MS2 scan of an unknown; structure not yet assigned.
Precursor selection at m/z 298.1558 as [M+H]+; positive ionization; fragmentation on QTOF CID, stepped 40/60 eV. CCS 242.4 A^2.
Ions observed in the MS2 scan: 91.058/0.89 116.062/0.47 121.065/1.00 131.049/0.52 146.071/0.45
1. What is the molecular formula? C17H19N3O2
2. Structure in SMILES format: COc1cccc(CC(NC(=O)c2cnccn2)C2CC2)c1
